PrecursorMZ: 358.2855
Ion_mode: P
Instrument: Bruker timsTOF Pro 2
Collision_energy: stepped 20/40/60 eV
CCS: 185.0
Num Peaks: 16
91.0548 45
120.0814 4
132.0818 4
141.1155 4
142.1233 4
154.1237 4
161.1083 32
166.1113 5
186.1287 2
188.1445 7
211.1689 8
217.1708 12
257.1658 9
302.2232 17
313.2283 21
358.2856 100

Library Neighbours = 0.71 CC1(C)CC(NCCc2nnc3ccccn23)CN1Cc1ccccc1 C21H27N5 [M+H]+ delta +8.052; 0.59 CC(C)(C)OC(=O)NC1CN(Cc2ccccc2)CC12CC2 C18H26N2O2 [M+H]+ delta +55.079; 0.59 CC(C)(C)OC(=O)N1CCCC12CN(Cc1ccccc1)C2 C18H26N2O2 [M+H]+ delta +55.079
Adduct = [M+H]+
Formula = C22H35N3O
Precursor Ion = C22H36N3O+
Fragments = 313.2283 C20H29N2O+, 302.2232 C18H28N3O+, 217.1708 C14H21N2+, 161.1083 C10H13N2+, 91.0548 C7H7+
Neutral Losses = C2H7N (dimethylamine or ethylamine) to 313.2283
Rdbe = 7
Groups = amide; secondary amine; tertiary amine; benzene ring; pyrrolidine
Smiles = CN(C)C(=O)C1(CNC2CN(Cc3ccccc3)C(C)(C)C2)CCCC1
Name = 1-{[(1-benzyl-5,5-dimethylpyrrolidin-3-yl)amino]methyl}-N,N-dimethylcyclopentane-1-carboxamide
